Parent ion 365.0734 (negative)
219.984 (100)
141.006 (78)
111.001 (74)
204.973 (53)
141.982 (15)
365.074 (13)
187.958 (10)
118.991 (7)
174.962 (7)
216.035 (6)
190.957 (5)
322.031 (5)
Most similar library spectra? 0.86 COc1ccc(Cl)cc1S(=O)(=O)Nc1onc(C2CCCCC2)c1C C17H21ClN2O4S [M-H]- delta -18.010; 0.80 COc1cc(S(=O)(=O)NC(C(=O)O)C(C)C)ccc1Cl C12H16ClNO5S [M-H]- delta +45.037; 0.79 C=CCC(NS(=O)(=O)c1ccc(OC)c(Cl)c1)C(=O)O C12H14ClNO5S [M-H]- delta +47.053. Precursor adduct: [M-H]-. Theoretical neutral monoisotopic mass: 366.0805. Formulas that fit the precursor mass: C17H19ClN2O3S (+0.5 ppm), C15H15FN4O4S (+2.4 ppm), C17H16ClFN2O4 (+6.6 ppm), C20H15ClN2O3 (+9.7 ppm); 152 CHNOPSFCl formulas within 10 ppm. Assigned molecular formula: C17H19ClN2O3S. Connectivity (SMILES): c1(OC)ccc(Cl)cc1S(=O)(=O)NC1CNCC1c1ccccc1. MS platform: Bruker timsTOF Pro 2. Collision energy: 40 eV. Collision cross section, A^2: 180.1.
